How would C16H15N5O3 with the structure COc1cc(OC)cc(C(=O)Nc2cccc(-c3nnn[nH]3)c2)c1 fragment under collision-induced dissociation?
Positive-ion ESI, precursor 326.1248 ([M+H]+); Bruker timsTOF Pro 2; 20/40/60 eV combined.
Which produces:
[77.0386,20];[79.0177,5];[79.0539,3];[90.0341,3];[92.0260,7];[94.0412,6];[107.0132,14];[107.0492,14];[109.0650,5];[117.0445,3];[122.0366,52];[124.0518,6];[137.0602,47];[139.0759,14];[160.0511,7];[165.0552,100];[298.1195,56];[326.1238,9]
